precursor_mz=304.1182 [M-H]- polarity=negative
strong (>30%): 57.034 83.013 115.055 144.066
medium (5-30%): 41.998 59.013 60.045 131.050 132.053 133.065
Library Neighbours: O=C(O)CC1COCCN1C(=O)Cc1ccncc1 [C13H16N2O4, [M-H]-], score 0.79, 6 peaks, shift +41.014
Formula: C16H19NO5
Groups: carboxylic acid, amide, benzene ring, morpholine
Smiles: O=C(C1OCCc2ccccc21)N1CCOCC1CC(=O)O
Instrument: Orbitrap ID-X
Collision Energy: 60% (normalized)
